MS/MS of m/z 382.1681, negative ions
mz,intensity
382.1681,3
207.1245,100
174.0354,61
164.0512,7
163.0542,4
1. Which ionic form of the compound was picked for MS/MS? [M-H]-
2. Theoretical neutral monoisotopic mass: 383.1758
3. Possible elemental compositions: C20H22FN5O2 (-1.0 ppm), C11H25N7O8 (-2.8 ppm), C17H23F2N5O3 (-4.0 ppm); 32 CHNOPSFCl formulas within 5 ppm
4. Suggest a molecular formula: C20H22FN5O2
5. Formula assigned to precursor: C20H21FN5O2-
6. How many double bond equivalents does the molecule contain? 12
7. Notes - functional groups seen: amide; benzene ring; indole; piperidine; pyrazole; aryl fluoride
8. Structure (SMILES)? CC(=O)Nc1cn[nH]c1C1CCCN(C(=O)Cc2c[nH]c3cc(F)ccc23)C1
9. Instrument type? Orbitrap ID-X
10. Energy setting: NCE 30%
